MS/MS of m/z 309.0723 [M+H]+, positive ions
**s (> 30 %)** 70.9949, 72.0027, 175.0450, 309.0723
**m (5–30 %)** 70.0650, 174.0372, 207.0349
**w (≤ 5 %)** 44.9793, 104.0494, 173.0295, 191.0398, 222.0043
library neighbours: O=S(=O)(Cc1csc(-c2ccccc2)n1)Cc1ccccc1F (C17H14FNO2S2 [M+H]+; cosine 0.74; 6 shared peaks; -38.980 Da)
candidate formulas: C10H12F3N4O2P (+0.1 ppm), C14H16N2O2S2 (-1.0 ppm), C10H13FN2O8 (-1.9 ppm), C7H13F4N4O3P (-3.6 ppm); 40 CHNOPSFCl formulas within 5 ppm
formula: C14H16N2O2S2
smiles: Cc1csc(-c2ccc(S(=O)(=O)NC3(C)CC3)cc2)n1
instrument: Orbitrap ID-X, MSn scans merged into one pseudo-MS2
collision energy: merged NCE 20/40/45/60
